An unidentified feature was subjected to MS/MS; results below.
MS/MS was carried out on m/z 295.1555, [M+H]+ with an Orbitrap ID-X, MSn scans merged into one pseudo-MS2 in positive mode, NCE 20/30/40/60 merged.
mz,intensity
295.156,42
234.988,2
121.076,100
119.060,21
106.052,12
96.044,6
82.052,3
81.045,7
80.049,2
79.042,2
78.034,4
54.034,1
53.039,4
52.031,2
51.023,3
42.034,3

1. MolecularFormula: C17H18N4O
2. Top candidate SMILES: O=C(Cn1ccc2ccccc21)NC1CCn2ccnc2C1
